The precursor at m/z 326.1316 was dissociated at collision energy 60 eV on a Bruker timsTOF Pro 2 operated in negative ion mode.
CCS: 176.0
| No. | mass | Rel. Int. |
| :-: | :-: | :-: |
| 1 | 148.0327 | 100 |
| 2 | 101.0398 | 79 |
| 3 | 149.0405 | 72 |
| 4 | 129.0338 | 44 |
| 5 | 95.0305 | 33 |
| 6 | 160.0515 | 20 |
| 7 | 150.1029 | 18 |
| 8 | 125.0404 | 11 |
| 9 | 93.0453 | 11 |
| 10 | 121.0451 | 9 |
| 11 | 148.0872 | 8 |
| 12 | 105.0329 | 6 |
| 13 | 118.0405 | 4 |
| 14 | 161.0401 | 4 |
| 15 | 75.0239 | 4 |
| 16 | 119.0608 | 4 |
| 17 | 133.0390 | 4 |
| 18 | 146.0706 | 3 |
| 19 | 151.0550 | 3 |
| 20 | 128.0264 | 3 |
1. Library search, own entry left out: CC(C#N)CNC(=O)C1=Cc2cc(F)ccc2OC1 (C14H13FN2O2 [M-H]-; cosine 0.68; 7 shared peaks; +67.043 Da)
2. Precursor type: [M-H]-
3. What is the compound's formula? C18H18FN3O2
4. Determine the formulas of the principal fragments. 150.1029 C8H12N3-; 149.0405 C9H6FO-; 148.0872 C8H10N3-; 129.0338 C9H5O-; 121.0451 C8H6F-; 118.0405 C6H4N3-; 101.0398 C8H5-; 93.0453 C5H5N2-
5. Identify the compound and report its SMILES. Cc1ccc(F)c2oc(C(=O)N3CCCC(c4ncc[nH]4)C3)cc12
